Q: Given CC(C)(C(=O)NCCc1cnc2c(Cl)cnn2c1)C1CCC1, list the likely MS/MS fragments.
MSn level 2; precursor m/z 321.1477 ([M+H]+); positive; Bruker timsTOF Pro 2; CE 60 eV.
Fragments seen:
TALL (over 30%) at m/z 90.034,118.053,126.011,128.001,144.056,145.064,153.022,180.033.
